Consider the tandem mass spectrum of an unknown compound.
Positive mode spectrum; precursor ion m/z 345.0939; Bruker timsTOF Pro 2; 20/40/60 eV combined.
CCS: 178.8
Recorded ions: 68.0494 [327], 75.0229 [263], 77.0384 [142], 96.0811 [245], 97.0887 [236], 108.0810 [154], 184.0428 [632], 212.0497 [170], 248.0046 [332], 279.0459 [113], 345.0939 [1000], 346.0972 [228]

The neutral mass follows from [M+H-H2O]+ as 345.0939 + 17.0033 = 362.0972 Da.
123 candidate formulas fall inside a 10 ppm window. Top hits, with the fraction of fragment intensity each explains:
C14H22N2O5S2 +0.5 ppm, 92%
C10H18F3N4O5P +1.4 ppm, 92%
C16H19N4O2PS +1.5 ppm, 86%
C13H20FN4O3PS -1.6 ppm, 92%
C15H15FN6O2S +2.9 ppm, 92%
Tied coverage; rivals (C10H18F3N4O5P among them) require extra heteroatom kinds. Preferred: C14H22N2O5S2, +0.5 ppm, RDBE 5.
With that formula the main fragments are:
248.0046 C8H10NO4S2+, loss of C6H11N
184.0428 C8H10NO2S+, loss of C6H11NO2S
96.0811 C6H10N+, loss of C8H11NO4S2
75.0229 C6H3+, loss of C8H18N2O4S2
68.0494 C4H6N+, loss of C10H15NO4S2
Best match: CN(C)S(=O)(=O)c1ccc(S(=O)(=O)N(C)CC2(CO)CC2)cc1 [C14H22N2O5S2]
